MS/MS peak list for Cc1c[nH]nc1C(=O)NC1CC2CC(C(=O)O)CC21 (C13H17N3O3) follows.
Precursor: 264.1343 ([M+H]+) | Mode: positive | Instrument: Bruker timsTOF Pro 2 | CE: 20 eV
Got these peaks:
- High (>30%): 93.0705,109.0401,126.0667,218.1297
- Mid (5-30%): 91.0546,121.0655,246.1242,264.1350
Ion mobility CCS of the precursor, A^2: 161.3
